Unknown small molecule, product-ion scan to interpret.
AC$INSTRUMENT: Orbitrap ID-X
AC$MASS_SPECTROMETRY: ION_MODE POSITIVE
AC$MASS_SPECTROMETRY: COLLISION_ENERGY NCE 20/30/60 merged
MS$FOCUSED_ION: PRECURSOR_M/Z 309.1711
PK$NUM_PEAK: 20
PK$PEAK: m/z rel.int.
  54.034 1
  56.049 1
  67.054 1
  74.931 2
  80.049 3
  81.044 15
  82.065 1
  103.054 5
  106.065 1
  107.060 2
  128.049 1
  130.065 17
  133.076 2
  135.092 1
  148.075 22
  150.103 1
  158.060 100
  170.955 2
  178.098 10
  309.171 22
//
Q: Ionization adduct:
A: [M+H]+
Q: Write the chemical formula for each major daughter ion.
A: 158.060 C10H8NO+, 130.065 C9H8N+, 81.044 C4H5N2+
Q: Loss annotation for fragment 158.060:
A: C8H13N3
Q: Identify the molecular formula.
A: C18H20N4O
Q: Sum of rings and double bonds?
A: 11
Q: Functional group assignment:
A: amide, benzene ring, indole, piperidine, pyrazole
Q: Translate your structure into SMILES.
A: Cn1ccc2c(C(=O)N3CCCC(c4cn[nH]c4)C3)cccc21
